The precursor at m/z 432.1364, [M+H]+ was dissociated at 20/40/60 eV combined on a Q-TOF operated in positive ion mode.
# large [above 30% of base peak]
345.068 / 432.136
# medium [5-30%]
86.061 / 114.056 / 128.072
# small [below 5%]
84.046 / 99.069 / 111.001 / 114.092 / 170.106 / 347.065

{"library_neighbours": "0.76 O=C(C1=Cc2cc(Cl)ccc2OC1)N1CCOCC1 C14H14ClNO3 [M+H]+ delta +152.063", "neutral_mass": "431.1282", "candidate_formulas": "C18H26ClN3O5S (+2.2 ppm), C17H28Cl2FNO6 (+3.1 ppm), C12H18F5N9OS (+3.7 ppm), C14H27ClF5N3S2 (+8.4 ppm); 221 CHNOPSFCl formulas within 10 ppm", "formula": "C18H26ClN3O5S", "groups": "amide; tertiary amine; sulfonamide; benzene ring; morpholine; aryl chloride", "smiles": "CN(CCN1CCOCC1)C(=O)C1CN(S(=O)(=O)c2ccccc2Cl)CCO1"}
